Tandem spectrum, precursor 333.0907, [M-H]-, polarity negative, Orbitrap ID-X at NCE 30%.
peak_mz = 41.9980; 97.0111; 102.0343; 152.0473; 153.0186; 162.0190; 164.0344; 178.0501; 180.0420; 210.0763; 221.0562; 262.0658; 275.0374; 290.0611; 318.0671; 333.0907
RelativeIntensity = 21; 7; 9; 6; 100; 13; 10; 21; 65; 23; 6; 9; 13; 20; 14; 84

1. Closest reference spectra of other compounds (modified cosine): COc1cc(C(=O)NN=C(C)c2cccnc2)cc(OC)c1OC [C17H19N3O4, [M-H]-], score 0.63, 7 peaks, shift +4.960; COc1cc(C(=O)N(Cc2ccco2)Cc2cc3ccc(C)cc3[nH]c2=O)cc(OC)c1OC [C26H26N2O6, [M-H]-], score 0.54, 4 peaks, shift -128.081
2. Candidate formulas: C19H15ClN4 (-1.6 ppm), C16H18N2O4S (-2.2 ppm), C15H21F2O2PS (+3.5 ppm); 45 CHNOPSFCl formulas within 5 ppm
3. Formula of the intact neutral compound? C16H18N2O4S
4. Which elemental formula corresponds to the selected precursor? C16H17N2O4S-
5. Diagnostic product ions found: 41.9980 = cyanate
6. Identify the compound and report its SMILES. COc1cc(C(=O)NN=Cc2ccsc2C)cc(OC)c1OC
